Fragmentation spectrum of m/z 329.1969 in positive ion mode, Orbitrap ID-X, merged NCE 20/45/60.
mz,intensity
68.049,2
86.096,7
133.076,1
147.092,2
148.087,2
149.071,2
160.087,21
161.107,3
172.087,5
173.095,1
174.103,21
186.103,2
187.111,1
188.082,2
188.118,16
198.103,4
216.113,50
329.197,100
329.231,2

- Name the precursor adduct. [M+H]+
- State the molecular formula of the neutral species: C18H24N4O2
- Please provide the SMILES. Cc1cc(C)c(C#N)c(N2CCOC(C(=O)N3CCCCC3)C2)n1
